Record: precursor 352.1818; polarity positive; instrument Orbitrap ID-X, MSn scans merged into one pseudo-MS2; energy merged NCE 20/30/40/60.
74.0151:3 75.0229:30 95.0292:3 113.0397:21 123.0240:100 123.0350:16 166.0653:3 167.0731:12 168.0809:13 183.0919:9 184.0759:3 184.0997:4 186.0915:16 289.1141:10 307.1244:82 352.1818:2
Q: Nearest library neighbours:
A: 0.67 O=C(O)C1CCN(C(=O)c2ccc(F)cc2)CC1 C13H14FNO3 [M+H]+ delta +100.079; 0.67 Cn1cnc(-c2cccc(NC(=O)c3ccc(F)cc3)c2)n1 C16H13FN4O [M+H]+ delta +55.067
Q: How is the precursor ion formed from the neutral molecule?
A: [M+H]+
Q: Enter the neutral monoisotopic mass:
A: 351.1747
Q: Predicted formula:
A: C21H22FN3O
Q: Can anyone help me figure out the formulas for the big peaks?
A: 307.1244 C19H16FN2O+; 168.0809 C12H10N+; 167.0731 C12H9N+; 123.0240 C7H4FO+; 75.0229 C6H3+
Q: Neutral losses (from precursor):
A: C2H7N (dimethylamine or ethylamine) to 307.1244
Q: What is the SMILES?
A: CN(C)C1CCc2[nH]c3ccc(NC(=O)c4ccc(F)cc4)cc3c2C1
